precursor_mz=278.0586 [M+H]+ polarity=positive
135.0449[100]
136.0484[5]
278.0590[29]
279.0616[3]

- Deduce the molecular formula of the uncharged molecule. C14H12ClNO3
- Structure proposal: COc1ccccc1C(=O)Nc1ccc(O)c(Cl)c1
- MS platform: Bruker timsTOF Pro 2
- Energy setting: 20 eV
- Collision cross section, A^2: 161.2
